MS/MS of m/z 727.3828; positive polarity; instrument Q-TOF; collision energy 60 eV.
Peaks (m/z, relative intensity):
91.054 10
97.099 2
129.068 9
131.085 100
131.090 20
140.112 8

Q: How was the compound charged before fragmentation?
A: [2M+H]+
Q: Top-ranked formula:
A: C20H29NO3S
Q: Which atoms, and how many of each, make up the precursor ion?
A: C40H59N2O6S2+
Q: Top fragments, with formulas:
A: 131.085 C10H11+; 91.054 C7H7+
Q: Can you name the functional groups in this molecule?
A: amide, sulfone, benzene ring
Q: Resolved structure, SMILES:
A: CC1CCCCC1NC(=O)C(C)S(=O)(=O)Cc1ccccc1C1CC1
Q: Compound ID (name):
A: 2-[(2-cyclopropylphenyl)methanesulfonyl]-N-(2-methylcyclohexyl)propanamide
